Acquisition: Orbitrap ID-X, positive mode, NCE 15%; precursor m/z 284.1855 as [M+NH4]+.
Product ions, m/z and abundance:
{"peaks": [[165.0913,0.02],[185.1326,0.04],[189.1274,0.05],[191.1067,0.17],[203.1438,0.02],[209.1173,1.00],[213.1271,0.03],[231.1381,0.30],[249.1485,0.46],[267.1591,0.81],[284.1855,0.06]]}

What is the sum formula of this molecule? C15H22O4
In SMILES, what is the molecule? C=C(C(=O)O)C1CCC2(C)CCC(O)C2(C(C)=O)C1
Best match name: Cyperanic acid
What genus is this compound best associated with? Dittrichia
